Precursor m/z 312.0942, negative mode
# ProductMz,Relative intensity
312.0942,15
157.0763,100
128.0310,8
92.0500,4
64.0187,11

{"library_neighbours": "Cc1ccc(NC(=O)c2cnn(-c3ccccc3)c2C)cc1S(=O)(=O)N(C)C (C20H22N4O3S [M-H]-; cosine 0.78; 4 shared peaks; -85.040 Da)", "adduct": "[M-H]-", "formula": "C17H13F2N3O", "smiles": "Cc1c(C(=O)Nc2cc(F)cc(F)c2)cnn1-c1ccccc1", "name": "N-(3,5-difluorophenyl)-5-methyl-1-phenyl-1H-pyrazole-4-carboxamide", "instrument": "Orbitrap ID-X", "collision_energy": "NCE 30"}
